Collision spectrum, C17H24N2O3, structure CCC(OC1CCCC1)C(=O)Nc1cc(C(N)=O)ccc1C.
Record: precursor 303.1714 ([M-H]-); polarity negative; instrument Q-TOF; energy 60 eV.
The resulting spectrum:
+++ 30-100% | 81.035 [C5H5O-]; 83.051 [C5H7O-]; 149.072 [C8H9N2O-]
++ 5-30% | 116.051 [C8H6N-]; 181.077
+ 0-5% | 85.066 [C5H9O-]; 106.067 [C7H8N-]; 132.046 [C8H6NO-]; 141.045 [C9H5N2-]; 156.079; 156.082 [C11H10N-]; 175.052 [C9H7N2O2-]; 199.090 [C12H11N2O-]
